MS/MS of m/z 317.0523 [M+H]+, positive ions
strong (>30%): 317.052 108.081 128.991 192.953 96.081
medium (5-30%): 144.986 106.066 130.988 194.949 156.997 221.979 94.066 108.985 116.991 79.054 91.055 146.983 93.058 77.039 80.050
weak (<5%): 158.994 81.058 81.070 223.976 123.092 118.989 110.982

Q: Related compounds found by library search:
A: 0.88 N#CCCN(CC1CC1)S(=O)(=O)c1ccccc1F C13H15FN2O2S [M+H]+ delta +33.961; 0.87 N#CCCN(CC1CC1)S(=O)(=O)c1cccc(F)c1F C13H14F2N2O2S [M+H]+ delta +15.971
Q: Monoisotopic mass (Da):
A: 316.0449
Q: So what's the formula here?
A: C13H14ClFN2O2S
Q: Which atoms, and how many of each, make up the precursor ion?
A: C13H15ClFN2O2S+
Q: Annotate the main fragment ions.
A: 221.979 C7H6ClFNO2S+, 192.953 C6H3ClFO2S+, 128.991 C6H3ClF+, 96.081 C6H10N+, 94.066 C6H8N+, 80.050 C5H6N+, 79.054 C6H7+, 77.039 C6H5+
Q: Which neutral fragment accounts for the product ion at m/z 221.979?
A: C6H9N
Q: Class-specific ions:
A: 77.039 = phenyl
Q: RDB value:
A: 7
Q: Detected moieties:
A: nitrile; sulfonamide; benzene ring; aryl fluoride; aryl chloride
Q: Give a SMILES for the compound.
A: Clc1cc(F)ccc1S(=O)(=O)N(CCC#N)CC1CC1
Q: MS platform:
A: Bruker timsTOF Pro 2
Q: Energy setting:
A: 20/40/60 eV combined
Q: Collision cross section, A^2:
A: 164.7
